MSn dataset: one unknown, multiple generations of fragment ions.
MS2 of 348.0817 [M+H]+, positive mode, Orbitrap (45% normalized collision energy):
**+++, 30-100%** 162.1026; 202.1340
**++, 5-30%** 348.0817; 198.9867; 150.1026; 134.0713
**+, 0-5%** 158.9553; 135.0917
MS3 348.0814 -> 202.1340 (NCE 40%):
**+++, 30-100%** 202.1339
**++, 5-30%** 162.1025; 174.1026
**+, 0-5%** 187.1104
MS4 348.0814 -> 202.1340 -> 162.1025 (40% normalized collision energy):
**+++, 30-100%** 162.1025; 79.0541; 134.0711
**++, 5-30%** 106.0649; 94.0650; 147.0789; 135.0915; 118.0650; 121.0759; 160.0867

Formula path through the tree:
C15H19BrN5+ -(C3H3BrN2)-> C12H16N3+ -(C3H4)-> C9H12N3+
formula	C15H18BrN5
smiles	Brc1cnn(CC2CN(c3ncnc4c3CCCC4)C2)c1
